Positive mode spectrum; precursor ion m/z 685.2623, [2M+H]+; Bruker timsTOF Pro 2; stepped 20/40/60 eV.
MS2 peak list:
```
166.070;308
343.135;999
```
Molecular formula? C16H18N6OS
Structure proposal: Cc1ccnc2nc(C(=O)NCCc3nc4c(s3)CCCC4)nn12
